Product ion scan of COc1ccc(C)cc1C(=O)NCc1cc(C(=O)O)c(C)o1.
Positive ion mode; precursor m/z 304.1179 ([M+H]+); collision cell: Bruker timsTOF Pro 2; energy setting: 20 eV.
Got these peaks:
{"peakList": {"121.029": [4, "C7H5O2+"], "139.039": [72, "C7H7O3+"], "149.060": [100, "C9H9O2+"], "166.087": [12, "C9H12NO2+"]}}
CCS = 176.0
